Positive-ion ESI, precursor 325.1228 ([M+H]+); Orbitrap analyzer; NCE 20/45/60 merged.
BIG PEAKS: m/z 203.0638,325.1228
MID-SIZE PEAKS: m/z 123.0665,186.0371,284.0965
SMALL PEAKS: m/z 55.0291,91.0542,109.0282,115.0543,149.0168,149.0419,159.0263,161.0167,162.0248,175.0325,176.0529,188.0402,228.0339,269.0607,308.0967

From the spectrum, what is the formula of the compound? C16H16N6S. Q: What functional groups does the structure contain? nitrile, thiophene, pyrazole, pyrimidine. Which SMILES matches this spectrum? Cc1nn(-c2ncnc3sc4c(c23)CCCCC4)c(N)c1C#N.
